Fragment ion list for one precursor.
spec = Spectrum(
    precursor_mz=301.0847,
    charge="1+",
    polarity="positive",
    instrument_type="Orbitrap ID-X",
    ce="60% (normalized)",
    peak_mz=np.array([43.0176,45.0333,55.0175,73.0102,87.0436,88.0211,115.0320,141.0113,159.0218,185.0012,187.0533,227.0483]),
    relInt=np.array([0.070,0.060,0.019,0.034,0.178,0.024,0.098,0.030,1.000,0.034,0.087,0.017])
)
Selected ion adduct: [M+H]+. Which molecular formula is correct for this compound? C12H16N2O5S. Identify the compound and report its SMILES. CCOC(=O)c1sc(NC(=O)CCCC(=O)O)nc1C.
